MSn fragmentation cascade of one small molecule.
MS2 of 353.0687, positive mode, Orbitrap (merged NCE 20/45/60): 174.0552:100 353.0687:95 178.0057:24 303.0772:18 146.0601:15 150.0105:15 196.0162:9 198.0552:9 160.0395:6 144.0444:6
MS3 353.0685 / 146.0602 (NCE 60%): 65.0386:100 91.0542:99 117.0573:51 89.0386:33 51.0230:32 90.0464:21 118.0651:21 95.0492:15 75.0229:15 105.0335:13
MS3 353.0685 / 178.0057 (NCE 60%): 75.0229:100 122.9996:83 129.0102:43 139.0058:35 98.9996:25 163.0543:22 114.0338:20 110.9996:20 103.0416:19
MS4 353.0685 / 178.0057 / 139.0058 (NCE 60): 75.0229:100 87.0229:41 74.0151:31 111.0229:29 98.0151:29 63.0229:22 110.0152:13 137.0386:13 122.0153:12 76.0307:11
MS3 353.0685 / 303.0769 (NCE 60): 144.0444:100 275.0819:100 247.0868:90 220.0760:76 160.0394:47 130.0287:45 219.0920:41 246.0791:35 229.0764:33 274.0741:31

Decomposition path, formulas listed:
C19H14ClN2O3+, minus C10H6ClNO2 gives C9H8NO+
C19H14ClN2O3+, minus C10H9NO2 gives C9H5ClNO+, minus ClH4 gives C9HNO+
C19H14ClN2O3+, minus CH3Cl gives C18H11N2O3+
Question: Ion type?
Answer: [M+H]+
Question: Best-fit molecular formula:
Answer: C19H13ClN2O3
Question: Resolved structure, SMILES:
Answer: Cn1c2c(c3cc(O)ccc31)C(=O)C(Nc1ccc(Cl)cc1)=CC2=O
Question: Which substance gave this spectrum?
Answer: Antifungal agent 1
